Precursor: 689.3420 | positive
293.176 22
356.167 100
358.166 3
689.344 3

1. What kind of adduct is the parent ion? [2M+Na]+
2. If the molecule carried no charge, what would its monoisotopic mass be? 333.1763
3. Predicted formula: C19H27NO2S
4. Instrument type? Bruker timsTOF Pro 2
5. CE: 20/40/60 eV combined
6. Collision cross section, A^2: 255.8
